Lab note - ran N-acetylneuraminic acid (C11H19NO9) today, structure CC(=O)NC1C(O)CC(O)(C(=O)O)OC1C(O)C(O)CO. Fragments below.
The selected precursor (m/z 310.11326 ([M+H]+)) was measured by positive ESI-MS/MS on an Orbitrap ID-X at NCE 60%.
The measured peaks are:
121.02797 100
84.04396 34 C4H6NO+
60.04407 29 C2H6NO+
68.04908 28 C4H6N+
95.04870 22
96.04396 21 C5H6NO+
43.01766 19 C2H3O+
81.03308 16 C5H5O+
